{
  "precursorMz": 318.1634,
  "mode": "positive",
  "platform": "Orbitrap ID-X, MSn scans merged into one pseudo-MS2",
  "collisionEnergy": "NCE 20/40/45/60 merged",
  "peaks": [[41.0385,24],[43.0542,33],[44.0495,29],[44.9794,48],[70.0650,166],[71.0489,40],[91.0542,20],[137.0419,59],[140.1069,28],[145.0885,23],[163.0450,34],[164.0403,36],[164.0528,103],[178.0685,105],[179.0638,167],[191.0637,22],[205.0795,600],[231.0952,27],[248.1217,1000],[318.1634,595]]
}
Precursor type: [M+H]+. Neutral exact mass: 317.1562. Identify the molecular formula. C17H23N3OS. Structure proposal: CCCC(=O)N1CCN(c2nc3cc(C)cc(C)c3s2)CC1.
